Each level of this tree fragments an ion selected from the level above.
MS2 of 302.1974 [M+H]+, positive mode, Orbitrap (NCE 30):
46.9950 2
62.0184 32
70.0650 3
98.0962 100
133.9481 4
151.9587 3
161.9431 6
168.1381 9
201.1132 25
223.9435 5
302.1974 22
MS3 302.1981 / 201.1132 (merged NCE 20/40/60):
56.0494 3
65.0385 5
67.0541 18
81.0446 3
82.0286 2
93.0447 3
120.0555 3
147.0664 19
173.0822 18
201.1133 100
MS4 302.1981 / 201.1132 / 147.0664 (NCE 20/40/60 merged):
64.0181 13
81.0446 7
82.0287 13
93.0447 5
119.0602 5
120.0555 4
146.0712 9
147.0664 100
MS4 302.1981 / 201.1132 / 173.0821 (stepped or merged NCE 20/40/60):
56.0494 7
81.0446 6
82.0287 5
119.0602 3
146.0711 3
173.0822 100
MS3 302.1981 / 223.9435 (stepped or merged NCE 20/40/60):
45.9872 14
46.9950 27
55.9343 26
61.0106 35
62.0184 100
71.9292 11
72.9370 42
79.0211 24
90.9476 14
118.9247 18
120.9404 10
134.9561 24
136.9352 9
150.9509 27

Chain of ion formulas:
C16H24N5O+, minus C5H11NO gives C11H13N4+, minus C4H6 gives C7H7N4+
C16H24N5O+, minus C5H11NO gives C11H13N4+, minus C2H4 gives C9H9N4+
Formula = C16H23N5O
Smiles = c1cc2c(NC3CCN(CC4CCOC4)CC3)ncnn2c1
